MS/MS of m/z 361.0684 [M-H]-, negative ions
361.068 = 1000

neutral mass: 362.0759
formula: C17H18N2O3S2
precursor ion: C17H17N2O3S2-
smiles: COc1ccc(CCNc2nc3c(S(C)(=O)=O)cccc3s2)cc1
instrument: Orbitrap ID-X
collision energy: NCE 20
